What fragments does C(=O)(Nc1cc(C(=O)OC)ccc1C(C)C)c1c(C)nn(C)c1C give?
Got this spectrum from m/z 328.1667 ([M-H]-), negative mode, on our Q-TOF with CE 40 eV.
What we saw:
109.077, 100 "C6H9N2-"; 192.102, 44 "C11H14NO2-"; 328.167, 44 "C18H22N3O3-"; 269.152, 16; 107.060, 7 "C6H7N2-"; 133.089, 6; 218.080, 5 "C12H12NO3-"; 188.070, 3 "C11H10NO2-"; 218.091, 3; 159.062, 2
CCS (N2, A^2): 188.0
